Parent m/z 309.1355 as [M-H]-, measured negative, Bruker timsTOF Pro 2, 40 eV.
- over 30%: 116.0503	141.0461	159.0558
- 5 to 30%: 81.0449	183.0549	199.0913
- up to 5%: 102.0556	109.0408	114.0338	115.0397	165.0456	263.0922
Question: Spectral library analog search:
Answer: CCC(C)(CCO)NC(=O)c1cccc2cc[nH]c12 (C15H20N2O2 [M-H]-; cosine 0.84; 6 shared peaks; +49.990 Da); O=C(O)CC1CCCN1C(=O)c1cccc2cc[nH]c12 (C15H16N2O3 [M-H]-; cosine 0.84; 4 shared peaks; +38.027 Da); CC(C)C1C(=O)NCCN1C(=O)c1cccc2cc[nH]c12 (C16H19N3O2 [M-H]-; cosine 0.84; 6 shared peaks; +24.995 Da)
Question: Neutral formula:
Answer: C17H18N4O2
Question: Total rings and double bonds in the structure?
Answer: 11
Question: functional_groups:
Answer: amide, benzene ring, indole, imidazole
Question: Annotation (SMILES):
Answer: Cn1ccnc1C1OCCC1NC(=O)c1cccc2cc[nH]c12
